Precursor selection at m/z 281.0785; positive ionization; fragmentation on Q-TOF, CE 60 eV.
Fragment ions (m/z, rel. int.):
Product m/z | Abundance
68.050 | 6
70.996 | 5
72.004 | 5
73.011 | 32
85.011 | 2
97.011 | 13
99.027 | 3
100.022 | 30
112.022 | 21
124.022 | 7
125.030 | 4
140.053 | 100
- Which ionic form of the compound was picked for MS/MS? [M+H]+
- MONOISOTOPIC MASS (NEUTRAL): 280.0704
- The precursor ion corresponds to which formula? C13H17N2OS2+
- Dominant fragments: 140.053 C7H10NS+; 125.030 C6H7NS+; 124.022 C6H6NS+; 112.022 C5H6NS+; 100.022 C4H6NS+; 97.011 C5H5S+; 68.050 C4H6N+
- Determine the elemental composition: C13H16N2OS2
- Ring/double-bond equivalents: 7
- Which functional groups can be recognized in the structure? amide, thiophene, thiazole
- Identify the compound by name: N-[2-(4-methyl-1,3-thiazol-2-yl)propan-2-yl]-2-(thiophen-2-yl)acetamide
- Best-matching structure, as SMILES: Cc1csc(C(C)(C)NC(=O)Cc2cccs2)n1
